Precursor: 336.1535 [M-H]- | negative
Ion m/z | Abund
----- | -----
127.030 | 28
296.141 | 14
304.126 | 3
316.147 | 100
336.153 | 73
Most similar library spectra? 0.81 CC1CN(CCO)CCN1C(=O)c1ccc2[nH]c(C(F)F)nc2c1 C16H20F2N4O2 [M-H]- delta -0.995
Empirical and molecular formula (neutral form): C17H21F2N3O2
Key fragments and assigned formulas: 316.147 C17H19FN3O2-, 304.126 C16H16F2N3O-, 296.141 C17H18N3O2-, 127.030 C8H3N2-
Please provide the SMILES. COC1CCN(C(=O)c2ccc3[nH]c(C(F)F)nc3c2)CC1(C)C
Instrument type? Bruker timsTOF Pro 2
Collision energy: 40 eV
Collision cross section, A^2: 184.0
